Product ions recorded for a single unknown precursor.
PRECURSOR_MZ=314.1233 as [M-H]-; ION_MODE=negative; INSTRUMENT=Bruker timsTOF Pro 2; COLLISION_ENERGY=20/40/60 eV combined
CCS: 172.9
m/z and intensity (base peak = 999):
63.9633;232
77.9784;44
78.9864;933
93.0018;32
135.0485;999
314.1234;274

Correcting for [M-H]-, the parent compound comes out at 314.1233 + 1.0073 = 315.1306 Da.
Only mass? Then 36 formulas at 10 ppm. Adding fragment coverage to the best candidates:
C15H22FNO3S +0.4 ppm, 100%
C18H21NO2S +4.1 ppm, 100%
C10H25N3O4S2 +6.1 ppm, 100%
C15H25NO2S2 -6.6 ppm, 100%
C15H22FNO3S and C18H21NO2S explain the fragments about equally well. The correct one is C15H22FNO3S (+0.4 ppm, RDBE 5).
Main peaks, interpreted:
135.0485 C5H11O2S-, loss of C10H10FNO
93.0018 C2H5O2S-, loss of C13H16FNO
78.9864 CH3O2S-, loss of C14H18FNO
77.9784 CH2O2S-, loss of C14H19FNO
63.9633 O2S-, loss of C15H21FNO
Bond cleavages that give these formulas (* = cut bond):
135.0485 *CS(=O)(=O)CC(C)C
93.0018 *CS(=O)(=O)C*
What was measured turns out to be CC(C)CS(=O)(=O)CC(=O)NC(C)(C)c1cccc(F)c1, i.e. C15H22FNO3S.
